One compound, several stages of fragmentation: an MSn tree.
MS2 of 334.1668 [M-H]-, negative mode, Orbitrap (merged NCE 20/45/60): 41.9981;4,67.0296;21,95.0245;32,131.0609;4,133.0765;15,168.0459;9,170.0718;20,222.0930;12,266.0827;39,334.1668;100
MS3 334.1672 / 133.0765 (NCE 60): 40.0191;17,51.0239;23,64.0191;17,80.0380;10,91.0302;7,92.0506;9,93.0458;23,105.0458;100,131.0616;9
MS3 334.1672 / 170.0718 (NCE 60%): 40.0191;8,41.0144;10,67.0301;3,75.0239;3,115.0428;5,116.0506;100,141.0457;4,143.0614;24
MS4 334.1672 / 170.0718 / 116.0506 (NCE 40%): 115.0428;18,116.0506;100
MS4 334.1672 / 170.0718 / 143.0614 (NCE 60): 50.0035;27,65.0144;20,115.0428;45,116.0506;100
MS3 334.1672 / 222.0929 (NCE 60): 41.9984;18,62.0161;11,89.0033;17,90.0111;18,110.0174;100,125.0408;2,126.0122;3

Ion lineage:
C19H20N5O-, minus C11H11N3O gives C8H9N2-
C19H20N5O-, minus C9H12N2O gives C10H8N3-, minus C2H2N2 gives C8H6N-
C19H20N5O-, minus C9H12N2O gives C10H8N3-, minus CHN gives C9H7N2-
Elemental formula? C19H21N5O. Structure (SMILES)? C1CC(C(O)c2ncc[nH]2)CCN1c1cnc(-c2ccccc2)cn1.
